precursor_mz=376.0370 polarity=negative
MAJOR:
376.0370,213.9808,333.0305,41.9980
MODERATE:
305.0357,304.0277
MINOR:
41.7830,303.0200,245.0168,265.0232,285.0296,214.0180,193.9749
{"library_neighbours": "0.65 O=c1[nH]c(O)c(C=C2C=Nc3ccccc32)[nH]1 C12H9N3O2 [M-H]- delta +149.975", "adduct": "[M-H]-", "formula": "C17H10F3N3O2S", "diagnostic_ions": "41.9980 = cyanate", "smiles": "O=c1[nH]c(=O)c2sc3nc(Cc4ccccc4)cc(C(F)(F)F)c3c2[nH]1", "instrument": "Orbitrap ID-X", "collision_energy": "stepped or merged NCE 20/45/60"}
